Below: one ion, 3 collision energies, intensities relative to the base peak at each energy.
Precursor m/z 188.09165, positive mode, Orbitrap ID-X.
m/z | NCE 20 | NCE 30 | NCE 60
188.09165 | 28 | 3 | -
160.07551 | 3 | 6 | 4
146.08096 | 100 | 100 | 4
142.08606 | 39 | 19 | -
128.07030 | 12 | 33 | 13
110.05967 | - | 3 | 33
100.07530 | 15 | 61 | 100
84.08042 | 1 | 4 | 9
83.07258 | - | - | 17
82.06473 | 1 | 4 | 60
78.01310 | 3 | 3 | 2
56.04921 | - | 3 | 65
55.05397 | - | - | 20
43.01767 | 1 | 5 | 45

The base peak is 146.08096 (C6H12NO3+) when the collision energy is low and 100.07530 (C5H10NO+) when it is high.
Adduct	[M+H]+
Fragments	146.08096 C6H12NO3+, 142.08606 C7H12NO2+, 128.07030 C6H10NO2+, 110.05967 C6H8NO+, 100.07530 C5H10NO+, 83.07258 C5H9N+, 82.06473 C5H8N+, 56.04921 C3H6N+
Formula	C8H13NO4
Smiles	CC(=O)N1CCCC(O)(C(=O)O)C1
